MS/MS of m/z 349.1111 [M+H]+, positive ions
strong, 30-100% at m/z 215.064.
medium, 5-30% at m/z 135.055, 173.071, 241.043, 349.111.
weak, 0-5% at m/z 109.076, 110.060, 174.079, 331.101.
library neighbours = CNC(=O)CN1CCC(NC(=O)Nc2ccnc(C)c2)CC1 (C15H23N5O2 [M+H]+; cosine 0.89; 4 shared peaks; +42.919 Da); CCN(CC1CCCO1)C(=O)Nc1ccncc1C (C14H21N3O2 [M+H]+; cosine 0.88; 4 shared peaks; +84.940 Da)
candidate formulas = C13H23F3O3S2 (-0.7 ppm), C19H16N4OS (-1.9 ppm), C13H27Cl2O4P (+4.1 ppm), C13H21ClN4O3S (+4.4 ppm), C12H22F2O7S (-4.6 ppm); 47 CHNOPSFCl formulas within 5 ppm
formula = C19H16N4OS
precursor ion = C19H17N4OS+
rdbe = 14
groups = amide; benzene ring; pyridine; imidazole; thiazole
smiles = Cc1ccnc(NC(=O)c2sc3nc(-c4ccccc4)cn3c2C)c1
name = SDCCGSBI-0133601.P001
instrument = Orbitrap ID-X
collision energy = 30% (normalized)
